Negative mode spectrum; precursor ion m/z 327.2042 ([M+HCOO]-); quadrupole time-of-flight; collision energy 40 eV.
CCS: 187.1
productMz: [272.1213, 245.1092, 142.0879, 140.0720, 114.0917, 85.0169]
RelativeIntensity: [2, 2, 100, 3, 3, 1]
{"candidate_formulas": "C14H26N4O2 (+1.5 ppm), C11H27FN4O3 (-2.6 ppm), C9H27ClN8 (+4.5 ppm)", "formula": "C14H26N4O2", "fragments": "142.0879 C7H12NO2-; 114.0917 C6H12NO-", "groups": "alcohol, urea, pyrazole", "smiles": "CC(C)Cn1cc(NC(=O)NC(CO)C(C)(C)C)cn1"}
